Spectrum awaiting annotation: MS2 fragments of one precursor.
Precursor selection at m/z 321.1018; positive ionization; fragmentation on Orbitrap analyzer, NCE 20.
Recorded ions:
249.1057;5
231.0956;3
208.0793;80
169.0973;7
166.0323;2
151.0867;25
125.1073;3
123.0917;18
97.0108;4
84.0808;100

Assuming [M+H]+, what neutral mass results? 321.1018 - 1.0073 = 320.0945 Da.
Even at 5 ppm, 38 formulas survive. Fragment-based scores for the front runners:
C14H16N4O3S +0.7 ppm, 100%
C11H17FN4O4S -2.9 ppm, 97%
C12H21N2O4PS -4.5 ppm, 97%
Given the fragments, C14H16N4O3S is the most plausible formula (+0.7 ppm; RDBE 9).
Assigned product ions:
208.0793 C11H14NOS+, loss of C3H3N3O2
97.0108 C5H5S+, loss of C9H12N4O3
84.0808 C5H10N+, loss of C9H7N3O3S; tetrahydropyridinium (piperidine type)
Fragment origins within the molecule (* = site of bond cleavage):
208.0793 *C1CCCN(C(=O)Cc2ccsc2)C1
97.0108 *Cc1ccsc1
84.0808 *C1CCCN(*)C1
We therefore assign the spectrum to C(=O)(O)c1cn(C2CCCN(C(=O)Cc3ccsc3)C2)nn1, a compound of formula C14H16N4O3S.
